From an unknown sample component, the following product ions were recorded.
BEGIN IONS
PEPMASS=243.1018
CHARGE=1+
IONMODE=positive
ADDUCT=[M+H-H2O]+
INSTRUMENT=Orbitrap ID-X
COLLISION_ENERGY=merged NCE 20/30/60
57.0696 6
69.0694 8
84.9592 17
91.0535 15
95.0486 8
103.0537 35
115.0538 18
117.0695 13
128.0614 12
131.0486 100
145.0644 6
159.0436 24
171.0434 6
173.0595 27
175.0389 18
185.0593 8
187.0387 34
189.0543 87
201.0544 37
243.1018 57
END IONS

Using [M+H-H2O]+, the arithmetic 243.1018 + 17.0033 gives 260.1051 Da for M.
5 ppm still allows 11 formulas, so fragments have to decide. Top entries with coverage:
C7H18ClFN4O3 -0.2 ppm, 63%
C6H18FN4O4P +0.5 ppm, 92%
C15H16O4 +0.9 ppm, 97%
C8H16N6O2S -1.8 ppm, 64%
The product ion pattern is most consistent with C15H16O4 (mass error +0.9 ppm, RDBE 8).
Top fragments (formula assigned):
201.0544 C12H9O3+, loss of C3H6
189.0543 C11H9O3+, loss of C4H6
187.0387 C11H7O3+, loss of C4H8
131.0486 C9H7O+, loss of C6H8O2
103.0537 C8H7+, loss of C7H8O3
Fragmentation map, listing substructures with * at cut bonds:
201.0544 *C(*)Cc1c(OC)ccc2ccc(=O)oc12
189.0543 *Cc1c(OC)ccc2ccc(=O)oc12
187.0387 *Cc1c(OC)ccc2ccc(=O)oc12
Result: Meranzin | C15H16O4 | c1cc(OC)c(CC2OC2(C)C)c2oc(=O)ccc12
Where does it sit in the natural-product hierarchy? Shikimates and Phenylpropanoids; Coumarins
